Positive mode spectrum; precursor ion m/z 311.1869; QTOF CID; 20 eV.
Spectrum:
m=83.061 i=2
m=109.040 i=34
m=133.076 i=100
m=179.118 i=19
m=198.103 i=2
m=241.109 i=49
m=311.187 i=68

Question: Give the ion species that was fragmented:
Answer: [M+H]+
Question: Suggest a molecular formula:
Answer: C18H22N4O
Question: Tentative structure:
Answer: CCC(CC)n1ncc(C(=O)Nc2ccccc2CC#N)c1C
